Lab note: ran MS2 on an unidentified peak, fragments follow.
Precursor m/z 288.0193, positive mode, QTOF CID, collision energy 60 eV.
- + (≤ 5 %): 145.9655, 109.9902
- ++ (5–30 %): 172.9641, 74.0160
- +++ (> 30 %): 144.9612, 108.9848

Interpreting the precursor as [M+H]+ gives M = 288.0193 - 1.0073, i.e. 287.0120 Da.
Taking C12H11Cl2NO3 from the 46 candidates at 10 ppm (+1.5 ppm error, RDBE 7).
Product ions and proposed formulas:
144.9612 C6H3Cl2+, loss of C6H9NO3
108.9848 C6H2Cl+, loss of C6H10ClNO3
74.0160 C6H2+, loss of C6H10Cl2NO3
This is 2-[N-cyclopropyl-1-(2,5-dichlorophenyl)formamido]acetic acid (C12H11Cl2NO3): O=C(O)CN(C(=O)c1cc(Cl)ccc1Cl)C1CC1
Isomers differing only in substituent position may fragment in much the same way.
